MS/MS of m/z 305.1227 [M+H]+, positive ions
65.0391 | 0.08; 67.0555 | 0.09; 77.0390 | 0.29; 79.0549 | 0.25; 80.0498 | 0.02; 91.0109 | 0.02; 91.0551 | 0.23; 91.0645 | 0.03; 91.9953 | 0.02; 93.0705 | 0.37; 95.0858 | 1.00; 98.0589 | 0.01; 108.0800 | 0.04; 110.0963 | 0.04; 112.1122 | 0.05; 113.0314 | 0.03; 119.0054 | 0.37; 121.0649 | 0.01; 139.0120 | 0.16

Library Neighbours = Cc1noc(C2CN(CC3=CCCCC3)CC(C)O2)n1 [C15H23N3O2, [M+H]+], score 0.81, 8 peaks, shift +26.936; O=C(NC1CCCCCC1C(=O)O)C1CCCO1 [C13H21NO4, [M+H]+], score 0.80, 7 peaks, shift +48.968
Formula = C12H15F3N4O2
Fragments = 139.0120 C3H2F3N2O+, 119.0054 C3HF2N2O+, 95.0858 C7H11+, 77.0390 C6H5+, 67.0555 C5H7+
Smiles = O=C(NCc1nc(C(F)(F)F)no1)NC1CCC=CCC1
Instrument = Bruker timsTOF Pro 2
Collision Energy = 60 eV
Ccs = 168.5
